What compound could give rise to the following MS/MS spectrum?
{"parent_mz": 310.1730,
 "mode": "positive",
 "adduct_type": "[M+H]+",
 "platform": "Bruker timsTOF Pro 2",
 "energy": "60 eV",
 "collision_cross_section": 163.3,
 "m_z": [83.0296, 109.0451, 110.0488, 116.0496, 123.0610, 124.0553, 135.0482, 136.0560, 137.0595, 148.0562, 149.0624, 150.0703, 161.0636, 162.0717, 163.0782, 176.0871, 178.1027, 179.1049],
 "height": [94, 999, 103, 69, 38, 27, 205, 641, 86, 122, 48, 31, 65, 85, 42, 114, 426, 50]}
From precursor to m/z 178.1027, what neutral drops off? C5H9FN2O
What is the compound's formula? C16H21F2N3O
What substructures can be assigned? amide; tertiary amine; aniline nitrogen; benzene ring; pyrrolidine; aryl fluoride
Q: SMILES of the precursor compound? FC1CC(C(N)=O)N(Cc2c(F)cccc2N2CCCC2)C1
